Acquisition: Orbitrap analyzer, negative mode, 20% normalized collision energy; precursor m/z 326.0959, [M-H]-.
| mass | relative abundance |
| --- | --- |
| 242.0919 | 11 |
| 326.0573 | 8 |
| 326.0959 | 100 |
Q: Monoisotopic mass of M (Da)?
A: 327.1041
Q: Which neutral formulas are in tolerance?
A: C14H15F2N3O4 (+0.3 ppm), C16H19ClFNO3 (-1.8 ppm), C17H17N3O2S (-3.0 ppm), C17H14FN3O3 (+3.8 ppm); 31 CHNOPSFCl formulas within 5 ppm
Q: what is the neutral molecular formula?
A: C17H17N3O2S
Q: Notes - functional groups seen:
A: amide, benzene ring, thiophene
Q: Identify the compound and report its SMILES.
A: c1ccc(C(C)=NNC(=O)c2cccs2)cc1NC(=O)C1CC1
